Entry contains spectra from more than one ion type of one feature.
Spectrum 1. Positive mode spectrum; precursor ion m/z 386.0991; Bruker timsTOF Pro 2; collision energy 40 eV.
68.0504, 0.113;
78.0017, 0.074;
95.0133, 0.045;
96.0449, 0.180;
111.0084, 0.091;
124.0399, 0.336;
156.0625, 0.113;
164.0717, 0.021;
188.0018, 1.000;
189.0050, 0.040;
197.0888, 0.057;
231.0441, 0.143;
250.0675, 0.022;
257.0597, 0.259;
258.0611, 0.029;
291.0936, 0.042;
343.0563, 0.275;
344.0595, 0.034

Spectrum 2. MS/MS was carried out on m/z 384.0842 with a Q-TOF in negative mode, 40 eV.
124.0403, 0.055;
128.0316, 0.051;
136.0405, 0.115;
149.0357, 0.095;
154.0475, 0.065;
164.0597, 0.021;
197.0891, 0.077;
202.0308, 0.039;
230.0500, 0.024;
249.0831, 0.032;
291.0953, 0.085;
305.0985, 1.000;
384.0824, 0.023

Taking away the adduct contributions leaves 385.0918 from 386.0991 as [M+H]+; 385.0915 from 384.0842 as [M-H]-.
What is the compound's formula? C16H17F2N3O4S
Exercise: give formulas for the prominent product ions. from the [M-H]- precursor, 291.0953 C15H13F2N2O2-; 197.0891 C10H11F2N2-; 154.0475 C8H6F2N-; 136.0405 C7H6NO2-; 124.0403 C6H6NO2-
Which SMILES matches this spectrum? CNS(=O)(=O)c1ccc(C(=O)N2CCN(c3cc(F)ccc3F)CC2)o1
